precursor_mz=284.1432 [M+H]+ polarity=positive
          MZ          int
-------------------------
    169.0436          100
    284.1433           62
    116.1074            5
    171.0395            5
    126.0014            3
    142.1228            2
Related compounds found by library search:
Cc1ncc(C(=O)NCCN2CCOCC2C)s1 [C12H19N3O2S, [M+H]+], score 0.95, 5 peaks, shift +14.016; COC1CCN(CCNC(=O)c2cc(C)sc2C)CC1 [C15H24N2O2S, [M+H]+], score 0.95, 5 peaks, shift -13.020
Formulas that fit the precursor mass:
C13H21N3O2S (+1.7 ppm), C8H16F3N7O (-3.2 ppm), C8H22ClN7S (+4.7 ppm), C10H19F2N3O4 (+5.5 ppm), C9H21N3O7 (-7.2 ppm); 19 CHNOPSFCl formulas within 10 ppm
What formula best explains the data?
C13H21N3O2S
Proposed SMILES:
N1(CCNC(=O)c2cnc(C)s2)CC(C)OC(C)C1
Instrument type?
Bruker timsTOF Pro 2
CE:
20 eV
Collision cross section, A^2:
168.1
